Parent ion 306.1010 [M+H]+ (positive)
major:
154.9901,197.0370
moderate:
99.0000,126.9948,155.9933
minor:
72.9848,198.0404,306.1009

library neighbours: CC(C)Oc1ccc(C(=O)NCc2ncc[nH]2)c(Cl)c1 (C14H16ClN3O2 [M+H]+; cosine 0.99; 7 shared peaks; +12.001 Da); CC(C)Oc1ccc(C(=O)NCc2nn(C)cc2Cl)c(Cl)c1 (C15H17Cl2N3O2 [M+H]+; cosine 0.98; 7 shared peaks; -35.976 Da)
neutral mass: 305.0931
candidate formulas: C15H16ClN3O2 (+2.0 ppm), C10H17Cl2N7 (+4.8 ppm), C16H11N5O2 (+8.0 ppm), C10H13F6N3O (-8.4 ppm), C18H12FN3O (-8.9 ppm); 50 CHNOPSFCl formulas within 10 ppm
formula: C15H16ClN3O2
fragments: 197.0370 C10H10ClO2+; 154.9901 C7H4ClO2+; 126.9948 C6H4ClO+; 99.0000 C5H4Cl+
smiles: CC(C)Oc1ccc(C(=O)NCc2cccnn2)c(Cl)c1
instrument: Bruker timsTOF Pro 2
collision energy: stepped 20/40/60 eV
ccs: 174.7
